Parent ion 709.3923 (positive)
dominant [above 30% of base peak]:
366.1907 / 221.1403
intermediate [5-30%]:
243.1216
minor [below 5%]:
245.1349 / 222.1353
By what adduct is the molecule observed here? [2M+Na]+. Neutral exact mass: 343.2008. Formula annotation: C18H25N5O2. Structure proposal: CNC(=O)C1CN(Cc2noc3c2CCCC3)CC1c1cnn(C)c1. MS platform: Bruker timsTOF Pro 2. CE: 40 eV. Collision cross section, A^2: 274.7.
